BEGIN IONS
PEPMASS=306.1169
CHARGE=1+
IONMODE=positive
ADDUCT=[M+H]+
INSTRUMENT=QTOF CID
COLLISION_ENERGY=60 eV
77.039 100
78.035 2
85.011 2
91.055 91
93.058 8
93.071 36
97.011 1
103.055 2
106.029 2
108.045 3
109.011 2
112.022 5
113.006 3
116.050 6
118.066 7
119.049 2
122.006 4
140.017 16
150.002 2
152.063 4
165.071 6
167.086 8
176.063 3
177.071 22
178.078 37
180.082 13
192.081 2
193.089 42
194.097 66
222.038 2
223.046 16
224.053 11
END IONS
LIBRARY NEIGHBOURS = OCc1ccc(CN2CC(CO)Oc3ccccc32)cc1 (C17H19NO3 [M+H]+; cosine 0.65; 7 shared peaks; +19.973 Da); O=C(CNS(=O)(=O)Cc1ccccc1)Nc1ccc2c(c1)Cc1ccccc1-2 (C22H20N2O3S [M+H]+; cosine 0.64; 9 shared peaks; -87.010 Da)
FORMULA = C16H19NO3S
FRAGMENTS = 194.097 C14H12N+, 91.055 C7H7+, 77.039 C6H5+
SMILES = CCS(=O)(=O)c1ccccc1NCc1ccccc1CO
